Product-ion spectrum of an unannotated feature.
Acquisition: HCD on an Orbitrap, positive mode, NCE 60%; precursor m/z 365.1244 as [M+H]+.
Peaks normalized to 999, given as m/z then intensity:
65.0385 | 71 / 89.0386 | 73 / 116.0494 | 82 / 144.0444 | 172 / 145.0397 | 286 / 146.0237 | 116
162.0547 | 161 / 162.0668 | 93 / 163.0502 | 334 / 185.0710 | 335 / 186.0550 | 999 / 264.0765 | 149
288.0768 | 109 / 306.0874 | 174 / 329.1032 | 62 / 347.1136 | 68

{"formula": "C19H16N4O4", "groups": "carboxylic acid, aniline nitrogen, benzene ring, pyrimidine", "smiles": "N(c1cc(C)nc(Nc2ccc(C(=O)O)cc2)n1)c1ccccc1C(=O)O", "name": "Bisanilinopyrimidine, 3k"}
